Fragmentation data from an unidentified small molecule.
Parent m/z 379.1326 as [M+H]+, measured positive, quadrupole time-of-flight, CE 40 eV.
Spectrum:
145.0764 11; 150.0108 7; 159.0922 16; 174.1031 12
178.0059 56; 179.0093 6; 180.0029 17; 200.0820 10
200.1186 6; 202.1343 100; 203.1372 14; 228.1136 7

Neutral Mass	378.1247
Precursor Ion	C21H20ClN4O+
Fragments	202.1343 C12H16N3+; 178.0059 C9H5ClNO+; 174.1031 C10H12N3+; 159.0922 C10H11N2+; 145.0764 C9H9N2+
Formula	C21H19ClN4O
Rdbe	14
Groups	amide, aniline nitrogen, nitrile, benzene ring, indole, aryl chloride
Smiles	N#Cc1ccccc1N1CCCN(C(=O)c2cc3cc(Cl)ccc3[nH]2)CC1
